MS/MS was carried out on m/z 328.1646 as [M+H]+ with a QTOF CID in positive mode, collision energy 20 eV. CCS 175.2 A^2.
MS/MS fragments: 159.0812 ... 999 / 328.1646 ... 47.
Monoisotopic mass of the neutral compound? 327.1583
Molecular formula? C18H21N3O3
Degrees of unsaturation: 10
Annotated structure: OC1CC(c2nc(C)no2)N(C(=O)c2ccc3c(c2)CCCC3)C1
